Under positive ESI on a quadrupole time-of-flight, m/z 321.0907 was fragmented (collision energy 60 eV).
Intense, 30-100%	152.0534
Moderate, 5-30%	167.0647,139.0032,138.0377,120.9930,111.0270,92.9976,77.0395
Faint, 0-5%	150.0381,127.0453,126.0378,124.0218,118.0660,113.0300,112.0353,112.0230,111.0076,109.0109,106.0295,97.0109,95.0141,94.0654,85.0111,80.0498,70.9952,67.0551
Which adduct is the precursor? [M+H]+
Which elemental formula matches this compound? C15H16N2O4S
Give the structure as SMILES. O=C(O)c1coc(C(=O)N(C)C2CCCc3nc(C)sc32)c1
